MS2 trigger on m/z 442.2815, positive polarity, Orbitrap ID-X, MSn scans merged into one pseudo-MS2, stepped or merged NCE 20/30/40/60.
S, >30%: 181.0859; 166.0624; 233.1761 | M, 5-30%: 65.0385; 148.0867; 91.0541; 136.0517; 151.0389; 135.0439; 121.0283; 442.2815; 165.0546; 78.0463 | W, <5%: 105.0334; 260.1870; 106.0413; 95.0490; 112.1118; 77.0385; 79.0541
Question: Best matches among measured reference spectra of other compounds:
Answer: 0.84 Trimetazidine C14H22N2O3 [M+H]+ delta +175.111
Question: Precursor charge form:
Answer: [M+H]+
Question: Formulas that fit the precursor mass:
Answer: C24H35N5O3 (+0.5 ppm), C24H43NO2S2 (+1.6 ppm), C20H39F3N3O2P (+2.3 ppm), C15H40N9O2PS (-4.8 ppm); 29 CHNOPSFCl formulas within 5 ppm
Question: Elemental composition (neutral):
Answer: C24H35N5O3
Question: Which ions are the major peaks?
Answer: 233.1761 C13H21N4+, 181.0859 C10H13O3+, 166.0624 C9H10O3+
Question: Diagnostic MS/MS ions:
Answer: 91.0541 = benzyl/tropylium
Question: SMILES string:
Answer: COc1c(OC)ccc(CN2CCc3nc(N4CCN(CCC)CC4)ncc3C2)c1OC
Question: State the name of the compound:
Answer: 1-PROPYL-4-{6-[(2,3,4-TRIMETHOXYPHENYL)METHYL]-5H,6H,7H,8H-PYRIDO[4,3-D]PYRIMIDIN-2-YL}PIPERAZINE
